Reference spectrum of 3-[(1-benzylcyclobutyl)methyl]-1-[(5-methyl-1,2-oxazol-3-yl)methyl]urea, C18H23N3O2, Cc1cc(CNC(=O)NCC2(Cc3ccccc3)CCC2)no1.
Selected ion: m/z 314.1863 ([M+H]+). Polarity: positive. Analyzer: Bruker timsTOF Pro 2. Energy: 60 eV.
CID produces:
84.0455 318
91.0548 999
96.0453 712
113.0716 424
115.0553 59
117.0706 100
Collision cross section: 256.0
